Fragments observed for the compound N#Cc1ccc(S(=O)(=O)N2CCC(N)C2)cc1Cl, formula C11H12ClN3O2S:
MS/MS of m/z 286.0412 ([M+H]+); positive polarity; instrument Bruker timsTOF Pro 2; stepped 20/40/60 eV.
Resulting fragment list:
99.011 66
100.018 541
108.985 26
135.995 827
154.006 44
164.002 529
199.957 257
269.015 999
286.042 660
Ion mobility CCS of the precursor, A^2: 171.3
